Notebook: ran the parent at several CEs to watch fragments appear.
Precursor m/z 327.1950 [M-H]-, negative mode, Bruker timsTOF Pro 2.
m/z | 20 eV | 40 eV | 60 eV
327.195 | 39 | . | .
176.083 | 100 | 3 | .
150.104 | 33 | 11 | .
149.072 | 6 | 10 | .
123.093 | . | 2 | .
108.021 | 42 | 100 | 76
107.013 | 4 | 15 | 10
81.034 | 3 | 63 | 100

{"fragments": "176.083 C9H10N3O-, 150.104 C8H12N3-, 149.072 C8H9N2O-, 108.021 C4H2N3O-, 107.013 C4HN3O-", "formula": "C17H24N6O", "smiles": "C1CCCC1n1cc(NC(=O)Nc2cnn(C(C)C3CC3)c2)cn1", "name": "1-(1-cyclopentyl-1H-pyrazol-4-yl)-3-[1-(1-cyclopropylethyl)-1H-pyrazol-4-yl]urea"}
